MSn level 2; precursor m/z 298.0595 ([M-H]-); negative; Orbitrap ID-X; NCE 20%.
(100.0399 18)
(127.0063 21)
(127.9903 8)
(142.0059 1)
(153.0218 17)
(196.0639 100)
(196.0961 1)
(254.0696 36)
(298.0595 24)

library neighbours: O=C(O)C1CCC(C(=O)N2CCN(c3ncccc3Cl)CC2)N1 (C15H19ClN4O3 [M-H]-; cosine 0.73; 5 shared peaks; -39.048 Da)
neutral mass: 299.0673
formula: C12H14ClN3O4
fragments: 254.0696 C11H13ClN3O2-; 196.0639 C9H11ClN3-; 127.0063 C5H4ClN2-
smiles: O=C(O)c1cnc(N2CCN(C(=O)CO)CC2)c(Cl)c1
